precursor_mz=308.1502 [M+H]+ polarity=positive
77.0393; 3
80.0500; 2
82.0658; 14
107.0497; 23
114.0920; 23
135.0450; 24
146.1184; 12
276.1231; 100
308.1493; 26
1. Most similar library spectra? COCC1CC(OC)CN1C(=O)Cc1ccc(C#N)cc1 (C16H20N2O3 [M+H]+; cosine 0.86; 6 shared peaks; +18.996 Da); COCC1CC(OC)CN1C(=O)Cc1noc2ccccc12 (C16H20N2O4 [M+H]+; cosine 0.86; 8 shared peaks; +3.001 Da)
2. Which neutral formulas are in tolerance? C13H22FNO6 (-0.6 ppm), C17H17N5O (-1.3 ppm), C16H21NO5 (+3.1 ppm), C17H22FNOS (+7.5 ppm), C9H18FN7O4 (+8.1 ppm); 23 CHNOPSFCl formulas within 10 ppm
3. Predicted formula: C16H21NO5
4. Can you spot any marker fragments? 77.0393 = phenyl
5. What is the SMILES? COCC1CC(OC)CN1C(=O)Cc1ccc(C(=O)O)cc1
6. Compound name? 4-{2-[(2S,4S)-4-methoxy-2-(methoxymethyl)pyrrolidin-1-yl]-2-oxoethyl}benzoic acid
7. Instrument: Bruker timsTOF Pro 2
8. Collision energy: stepped 20/40/60 eV
